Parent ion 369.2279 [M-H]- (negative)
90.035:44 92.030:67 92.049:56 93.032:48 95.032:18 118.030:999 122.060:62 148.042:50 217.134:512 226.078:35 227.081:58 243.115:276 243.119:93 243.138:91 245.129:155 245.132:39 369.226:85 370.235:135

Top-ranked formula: C21H30N4O2. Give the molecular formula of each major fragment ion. 243.115 C14H15N2O2-, 217.134 C13H17N2O-, 118.030 C7H4NO-. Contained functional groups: amide, secondary amine, urea, benzene ring, piperidine, pyrrolidine. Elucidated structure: CC1CCCCN1C(=O)c1ccc(NC(=O)N2CC3CCNCC3C2)cc1. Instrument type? Bruker timsTOF Pro 2. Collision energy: 60 eV. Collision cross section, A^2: 208.7.
